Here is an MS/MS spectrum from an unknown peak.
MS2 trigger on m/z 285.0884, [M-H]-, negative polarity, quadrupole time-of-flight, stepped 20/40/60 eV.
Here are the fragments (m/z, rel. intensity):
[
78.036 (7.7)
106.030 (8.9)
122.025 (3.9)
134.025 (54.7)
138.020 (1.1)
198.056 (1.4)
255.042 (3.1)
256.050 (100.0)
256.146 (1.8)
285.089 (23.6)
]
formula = C15H14N2O4
smiles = CCOc1ccc(NC(=O)c2ccc([N+](=O)[O-])cc2)cc1
